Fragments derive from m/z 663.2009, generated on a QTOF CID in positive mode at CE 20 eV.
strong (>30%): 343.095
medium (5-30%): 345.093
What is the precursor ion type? [2M+Na]+
Exact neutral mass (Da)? 320.1055
Write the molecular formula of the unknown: C13H16N6O2S
